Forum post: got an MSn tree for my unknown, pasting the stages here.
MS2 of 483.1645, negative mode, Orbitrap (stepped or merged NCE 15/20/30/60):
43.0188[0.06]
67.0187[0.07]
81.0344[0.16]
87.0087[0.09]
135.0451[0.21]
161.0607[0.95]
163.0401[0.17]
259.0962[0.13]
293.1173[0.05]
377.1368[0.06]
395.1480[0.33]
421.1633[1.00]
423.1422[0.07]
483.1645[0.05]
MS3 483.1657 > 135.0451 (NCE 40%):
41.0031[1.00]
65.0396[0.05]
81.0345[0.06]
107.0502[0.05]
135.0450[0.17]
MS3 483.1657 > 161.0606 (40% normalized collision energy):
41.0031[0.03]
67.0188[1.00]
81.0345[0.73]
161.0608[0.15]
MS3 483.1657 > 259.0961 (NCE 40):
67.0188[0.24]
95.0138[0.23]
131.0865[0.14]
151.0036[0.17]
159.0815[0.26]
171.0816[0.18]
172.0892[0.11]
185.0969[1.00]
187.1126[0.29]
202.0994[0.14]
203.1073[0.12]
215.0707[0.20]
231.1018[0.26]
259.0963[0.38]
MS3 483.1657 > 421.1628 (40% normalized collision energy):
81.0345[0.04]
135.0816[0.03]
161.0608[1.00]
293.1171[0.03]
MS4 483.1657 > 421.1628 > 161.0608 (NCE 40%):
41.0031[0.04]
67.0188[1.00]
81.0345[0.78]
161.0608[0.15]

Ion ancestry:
C26H27O9- -(C18H20O7)-> C8H7O2-
C26H27O9- -(C16H18O7)-> C10H9O2-
C26H27O9- -(C11H12O5)-> C15H15O4-
C26H27O9- -(CH2O3)-> C25H25O6- -(C15H16O4)-> C10H9O2-
Precursor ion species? [M-H]-
Suggest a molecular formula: C26H28O9
So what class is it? Lipids and lipid-like molecules > Steroids and steroid derivatives > Steroid lactones
Structural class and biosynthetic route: Terpenoids; Triterpenoids; Limonoids
Putative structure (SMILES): CC1(C)OC2CC(=O)OCC23C1=C(O)C(=O)C1(C)C3CCC2(C)C(c3ccoc3)OC(=O)C3OC321
State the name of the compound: Limonin diosphenol
